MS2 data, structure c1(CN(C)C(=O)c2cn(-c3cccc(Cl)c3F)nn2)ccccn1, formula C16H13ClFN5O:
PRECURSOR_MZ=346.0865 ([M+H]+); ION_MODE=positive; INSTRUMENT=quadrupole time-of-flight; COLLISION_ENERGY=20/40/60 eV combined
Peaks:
92.050, 44
93.057, 20
94.065, 22
106.065, 12
121.076, 56
123.092, 24
133.076, 36
135.049, 21
148.057, 15
149.067, 12
156.002, 22
163.087, 12
168.001, 15
195.996, 22
198.012, 43
318.081, 100
346.087, 23
CCS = 180.3
